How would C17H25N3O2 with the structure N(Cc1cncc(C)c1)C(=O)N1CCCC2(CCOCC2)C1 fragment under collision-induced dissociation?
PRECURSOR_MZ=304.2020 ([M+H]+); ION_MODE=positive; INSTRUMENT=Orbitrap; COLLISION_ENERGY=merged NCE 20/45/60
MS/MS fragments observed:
msms:
  56.013: 2  # C2H2NO+
  107.073: 13  # C7H9N+
  149.071: 100  # C8H9N2O+
  156.138: 8  # C9H18NO+
  304.202: 66  # C17H26N3O2+
